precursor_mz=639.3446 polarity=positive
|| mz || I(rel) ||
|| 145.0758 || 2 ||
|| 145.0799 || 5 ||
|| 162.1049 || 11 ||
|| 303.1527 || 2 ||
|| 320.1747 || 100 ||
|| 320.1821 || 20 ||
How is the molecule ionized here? [2M+H]+
What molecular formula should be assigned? C20H21N3O
Best-matching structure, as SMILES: C(=O)(NCCc1c[nH]c2ncccc12)C1CCCc2ccccc21
Instrument: Bruker timsTOF Pro 2
Energy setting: 40 eV
Collision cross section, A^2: 245.0
